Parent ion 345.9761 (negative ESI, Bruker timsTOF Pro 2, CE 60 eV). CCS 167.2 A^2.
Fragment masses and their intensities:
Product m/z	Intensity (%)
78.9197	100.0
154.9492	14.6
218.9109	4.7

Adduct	[M-H]-
Formula	C12H14BrNO4S
Diagnostic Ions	78.9197 = bromide
Rdbe	6
Smiles	O=C(O)C1CCCCN1S(=O)(=O)c1ccc(Br)cc1
